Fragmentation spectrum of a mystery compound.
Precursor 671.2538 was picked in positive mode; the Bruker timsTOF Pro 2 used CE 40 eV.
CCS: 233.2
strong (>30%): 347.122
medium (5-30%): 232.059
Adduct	[2M+Na]+
Formula	C15H20N2O6
Smiles	COCCN(CC(=O)O)C(=O)C1CC(=O)N(Cc2ccco2)C1
